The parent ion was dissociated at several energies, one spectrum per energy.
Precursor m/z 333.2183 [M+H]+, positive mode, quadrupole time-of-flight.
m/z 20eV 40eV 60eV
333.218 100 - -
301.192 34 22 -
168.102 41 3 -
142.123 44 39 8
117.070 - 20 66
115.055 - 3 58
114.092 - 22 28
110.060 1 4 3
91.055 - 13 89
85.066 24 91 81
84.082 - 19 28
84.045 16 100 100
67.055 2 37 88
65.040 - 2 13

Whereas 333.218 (C19H29N2O3+) is the most intense fragment under gentle conditions, 84.045 (C4H6NO+) prevails under harsh ones.
What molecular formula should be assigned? C19H28N2O3. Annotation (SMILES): COCC(Cc1ccccc1)NC(=O)N1CC2(CCC2)OCC1C.
